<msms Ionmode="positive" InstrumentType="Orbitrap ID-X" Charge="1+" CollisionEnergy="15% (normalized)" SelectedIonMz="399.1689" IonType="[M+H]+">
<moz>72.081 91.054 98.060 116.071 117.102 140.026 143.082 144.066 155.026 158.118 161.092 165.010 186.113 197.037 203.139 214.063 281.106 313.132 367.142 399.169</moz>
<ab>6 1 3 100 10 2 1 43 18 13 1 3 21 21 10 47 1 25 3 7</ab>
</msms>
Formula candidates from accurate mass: C19H27ClN2O5 (+1.9 ppm), C17H29ClF2N2O2S (+2.5 ppm), C22H32Cl2S (+3.6 ppm); 59 CHNOPSFCl formulas within 5 ppm. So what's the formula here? C19H27ClN2O5. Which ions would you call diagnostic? 72.081 = valine immonium. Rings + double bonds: 7. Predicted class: Peptidomimetics / Hybrid peptides. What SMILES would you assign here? COC(=O)CC(NC(=O)C(NC(=O)OC(C)C)C(C)C)c1ccc(Cl)cc1. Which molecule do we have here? (S,S)-Valifenalate.
